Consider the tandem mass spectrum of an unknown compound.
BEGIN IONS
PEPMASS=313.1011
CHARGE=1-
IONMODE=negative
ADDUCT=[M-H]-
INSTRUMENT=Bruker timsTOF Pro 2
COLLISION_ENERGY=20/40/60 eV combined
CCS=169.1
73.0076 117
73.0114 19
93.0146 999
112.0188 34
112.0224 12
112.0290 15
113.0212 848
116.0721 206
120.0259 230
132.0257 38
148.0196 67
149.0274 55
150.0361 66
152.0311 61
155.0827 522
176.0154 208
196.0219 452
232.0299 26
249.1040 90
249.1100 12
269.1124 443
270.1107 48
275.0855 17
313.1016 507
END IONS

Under [M-H]-, neutral M equals 313.1011 + 1.0073 = 314.1084 Da.
53 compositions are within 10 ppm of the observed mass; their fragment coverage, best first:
C14H16F2N2O4 +1.8 ppm, 71%
C8H17F2N6O3P +5.1 ppm, 65%
C8H20FN6O2PS -2.0 ppm, 58%
Taking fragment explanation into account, C14H16F2N2O4 ranks highest (+1.8 ppm; RDBE 7).
Main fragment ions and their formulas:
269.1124 C13H15F2N2O2-, loss of carbon dioxide (CO2)
196.0219 C9H4F2NO2-, loss of C5H11NO2
176.0154 C9H3FNO2-, loss of C5H12FNO2
155.0827 C7H11N2O2-, loss of C7H4F2O2
120.0259 C7H3FN-, loss of C7H12FNO4
116.0721 C5H10NO2-, loss of C9H5F2NO2
113.0212 C6H3F2-, loss of C8H12N2O4
93.0146 C6H2F-, loss of C8H13FN2O4
73.0076 C6H-, loss of C8H14F2N2O4
Matched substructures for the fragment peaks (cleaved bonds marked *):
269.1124 *CN(C(=O)CNC(=O)c1ccc(F)cc1F)C(C)C
196.0219 *C(=O)CNC(=O)c1ccc(F)cc1F
116.0721 *N(CC(=O)O)C(C)C
113.0212 *c1ccc(F)cc1F
The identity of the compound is CC(C)N(CC(=O)O)C(=O)CNC(=O)c1ccc(F)cc1F, formula C14H16F2N2O4.
